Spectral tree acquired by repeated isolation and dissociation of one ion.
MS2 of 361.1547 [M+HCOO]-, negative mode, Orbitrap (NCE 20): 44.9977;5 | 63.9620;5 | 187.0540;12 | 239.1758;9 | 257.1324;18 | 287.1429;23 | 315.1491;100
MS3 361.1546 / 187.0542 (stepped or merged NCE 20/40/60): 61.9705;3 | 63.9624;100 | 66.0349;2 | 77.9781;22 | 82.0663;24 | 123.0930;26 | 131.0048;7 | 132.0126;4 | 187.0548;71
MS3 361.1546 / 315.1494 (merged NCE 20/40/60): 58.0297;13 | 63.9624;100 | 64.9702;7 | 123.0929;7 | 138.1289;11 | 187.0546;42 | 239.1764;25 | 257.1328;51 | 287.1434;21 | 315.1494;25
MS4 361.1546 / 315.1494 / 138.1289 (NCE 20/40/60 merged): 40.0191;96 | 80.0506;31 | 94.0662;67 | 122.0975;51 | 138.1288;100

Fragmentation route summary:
C14H25N4O5S-, minus CH2O2 gives C13H23N4O3S-, minus C4H7N3O3S gives C9H16N-
{"formula": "C13H24N4O3S", "smiles": "CCC(CC)C1CC(NS(=O)(=O)c2cn(C)nn2)CCO1"}
